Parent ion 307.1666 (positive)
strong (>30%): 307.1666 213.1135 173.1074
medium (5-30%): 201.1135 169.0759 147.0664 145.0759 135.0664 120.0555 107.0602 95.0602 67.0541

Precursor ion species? [M+H]+. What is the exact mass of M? 306.1593. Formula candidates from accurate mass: C17H18N6 (+0.1 ppm), C9H22N8O2S (+2.2 ppm), C16H22F4O (-4.4 ppm), C16H22N2O4 (+4.5 ppm); 12 CHNOPSFCl formulas within 5 ppm. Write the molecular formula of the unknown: C17H18N6. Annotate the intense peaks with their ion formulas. 213.1135 C12H13N4+; 173.1074 C11H13N2+; 107.0602 C6H7N2+. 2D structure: c1cc(N2CCC3CN(c4ccccn4)CC32)nn2ccnc12. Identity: 2-(1-{imidazo[1,2-b]pyridazin-6-yl}-octahydropyrrolo[3,4-b]pyrrol-5-yl)pyridine. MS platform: Orbitrap ID-X. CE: NCE 45%.
